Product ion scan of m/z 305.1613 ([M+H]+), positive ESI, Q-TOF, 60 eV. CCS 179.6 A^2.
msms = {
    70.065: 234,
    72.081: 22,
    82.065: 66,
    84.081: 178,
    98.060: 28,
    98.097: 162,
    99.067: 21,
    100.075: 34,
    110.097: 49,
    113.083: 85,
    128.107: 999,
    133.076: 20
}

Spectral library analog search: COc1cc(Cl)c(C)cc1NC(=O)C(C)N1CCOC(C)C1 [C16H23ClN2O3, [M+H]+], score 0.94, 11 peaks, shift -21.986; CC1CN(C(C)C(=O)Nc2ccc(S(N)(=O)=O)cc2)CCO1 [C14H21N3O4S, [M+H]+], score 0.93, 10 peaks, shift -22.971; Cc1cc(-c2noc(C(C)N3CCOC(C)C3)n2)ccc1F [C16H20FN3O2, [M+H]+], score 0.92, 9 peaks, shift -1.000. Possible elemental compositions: C15H20N4O3 (+1.6 ppm), C12H21FN4O4 (-2.2 ppm), C15H28O2S2 (+3.1 ppm), C9H21N8O2P (+5.0 ppm), C15H23ClF2N2 (+7.4 ppm); 20 CHNOPSFCl formulas within 10 ppm. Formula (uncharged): C15H20N4O3. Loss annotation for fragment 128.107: C8H7N3O2. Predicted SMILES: CC1CN(C(C)C(=O)Nc2ccc3[nH]c(=O)[nH]c3c2)CCO1. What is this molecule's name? 2-(2-methylmorpholin-4-yl)-N-(2-oxo-2,3-dihydro-1H-1,3-benzodiazol-5-yl)propanamide.
